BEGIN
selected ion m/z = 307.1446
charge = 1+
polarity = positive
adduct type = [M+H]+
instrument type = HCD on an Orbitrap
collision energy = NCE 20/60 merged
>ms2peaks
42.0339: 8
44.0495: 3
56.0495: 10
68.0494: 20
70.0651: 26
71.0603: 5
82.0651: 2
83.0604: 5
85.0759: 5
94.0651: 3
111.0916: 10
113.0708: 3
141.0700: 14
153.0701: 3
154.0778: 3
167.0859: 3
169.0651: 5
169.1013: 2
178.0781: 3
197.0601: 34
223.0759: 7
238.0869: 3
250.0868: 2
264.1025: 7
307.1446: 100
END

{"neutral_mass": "306.1368", "candidate_formulas": "C19H18N2O2 (+1.6 ppm), C11H19F5N2O2 (+2.1 ppm), C16H22ClF3 (+3.6 ppm), C18H23ClO2 (-4.4 ppm); 19 CHNOPSFCl formulas within 5 ppm", "formula": "C19H18N2O2", "fragments": "197.0601 C13H9O2+, 70.0651 C4H8N+, 68.0494 C4H6N+", "groups": "secondary amine, benzene ring, piperazine", "smiles": "O=c1cc(N2CCNCC2)oc2c(-c3ccccc3)cccc12"}
